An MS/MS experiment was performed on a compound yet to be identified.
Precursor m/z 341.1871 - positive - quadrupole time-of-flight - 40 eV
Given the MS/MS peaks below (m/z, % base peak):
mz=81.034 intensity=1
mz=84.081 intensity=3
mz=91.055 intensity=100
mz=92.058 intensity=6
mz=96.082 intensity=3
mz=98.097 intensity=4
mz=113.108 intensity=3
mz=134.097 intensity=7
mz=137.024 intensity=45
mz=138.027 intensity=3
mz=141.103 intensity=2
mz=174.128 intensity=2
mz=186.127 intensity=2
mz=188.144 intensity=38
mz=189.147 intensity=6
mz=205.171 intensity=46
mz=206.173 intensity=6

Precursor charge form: [M+H]+. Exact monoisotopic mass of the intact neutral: 340.1787. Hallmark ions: 91.055 = benzyl/tropylium; 84.081 = tetrahydropyridinium (piperidine type). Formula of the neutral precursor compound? C20H24N2O3. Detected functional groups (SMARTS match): amide, phenol, tertiary amine, benzene ring, piperidine. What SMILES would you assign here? c1ccccc1CN1CCCC(CNC(=O)c2ccc(O)cc2O)C1.
